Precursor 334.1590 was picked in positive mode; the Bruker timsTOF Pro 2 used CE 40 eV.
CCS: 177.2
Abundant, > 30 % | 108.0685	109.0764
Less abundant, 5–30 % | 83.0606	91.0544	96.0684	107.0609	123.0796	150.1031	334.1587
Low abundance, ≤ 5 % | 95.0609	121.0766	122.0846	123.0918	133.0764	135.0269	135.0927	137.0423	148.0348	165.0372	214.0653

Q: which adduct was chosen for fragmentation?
[M+H]+
Which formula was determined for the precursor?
C17H24N3O2S+
Which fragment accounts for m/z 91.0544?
C7H7+
Neutral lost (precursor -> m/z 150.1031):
C9H12O2S
Which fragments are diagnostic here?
91.0544 = benzyl/tropylium
Q: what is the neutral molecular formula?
C17H23N3O2S
Contained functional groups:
sulfonamide, benzene ring, pyrrolidine, imidazole
Can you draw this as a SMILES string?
C(C)(C)c1ccccc1S(=O)(=O)N1CCC(c2nccn2C)C1
